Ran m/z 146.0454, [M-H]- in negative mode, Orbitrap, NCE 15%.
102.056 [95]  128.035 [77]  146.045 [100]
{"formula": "C5H9NO4", "class": "Organic acids and derivatives > Carboxylic acids and derivatives > Amino acids, peptides, and analogues", "np_class": "Amino acids and Peptides / Small peptides", "smiles": "NC(CCC(=O)O)C(=O)O", "reported_from": "Caenorhabditis elegans, Pisum sativum, Escherichia coli, among others"}
